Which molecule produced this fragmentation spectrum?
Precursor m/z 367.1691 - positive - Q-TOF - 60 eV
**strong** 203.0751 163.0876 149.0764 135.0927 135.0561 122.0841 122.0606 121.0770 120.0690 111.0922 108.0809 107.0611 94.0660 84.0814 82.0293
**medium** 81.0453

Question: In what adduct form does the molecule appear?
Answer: [M+H]+
Question: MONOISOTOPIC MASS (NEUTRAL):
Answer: 366.1616
Question: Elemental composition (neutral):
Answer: C16H20F2N6O2
Question: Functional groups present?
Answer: amide; pyrimidine
Question: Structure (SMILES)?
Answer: CC(C)(C)c1ncc(C(=O)N2CCn3c(nn(CC(F)F)c3=O)C2)cn1
